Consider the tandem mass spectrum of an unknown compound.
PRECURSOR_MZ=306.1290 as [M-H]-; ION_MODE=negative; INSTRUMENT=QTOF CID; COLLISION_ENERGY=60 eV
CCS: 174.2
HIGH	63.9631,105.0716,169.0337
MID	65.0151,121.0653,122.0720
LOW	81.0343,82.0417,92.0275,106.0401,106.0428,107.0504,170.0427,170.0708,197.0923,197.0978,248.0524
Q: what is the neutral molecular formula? C15H21N3O2S
Which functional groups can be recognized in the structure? aniline nitrogen; sulfonamide; benzene ring; pyrazole
What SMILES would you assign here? CCc1ccc(S(=O)(=O)Nc2ccnn2C(C)(C)C)cc1
